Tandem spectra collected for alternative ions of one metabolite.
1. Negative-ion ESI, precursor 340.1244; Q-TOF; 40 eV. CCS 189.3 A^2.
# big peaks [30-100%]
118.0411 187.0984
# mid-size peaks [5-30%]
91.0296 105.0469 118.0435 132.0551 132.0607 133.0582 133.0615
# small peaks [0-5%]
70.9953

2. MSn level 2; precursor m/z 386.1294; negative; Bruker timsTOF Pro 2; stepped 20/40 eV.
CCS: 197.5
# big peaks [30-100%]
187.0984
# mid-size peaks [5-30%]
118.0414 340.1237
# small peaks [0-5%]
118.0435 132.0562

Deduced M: 341.1317 from 340.1244 as [M-H]-, 341.1312 from 386.1294 as [M+HCOO]-.
formula: C17H19N5OS
fragments: from the [M-H]- precursor, 187.0984 C10H11N4-, 132.0551 C7H6N3-, 118.0411 C6H4N3-, 105.0469 C6H5N2-, 91.0296 C5H3N2-
smiles: Cc1ccsc1CNC(=O)N1CCN(c2cc(C#N)ccn2)CC1
name: 4-(4-cyanopyridin-2-yl)-N-[(3-methylthiophen-2-yl)methyl]piperazine-1-carboxamide
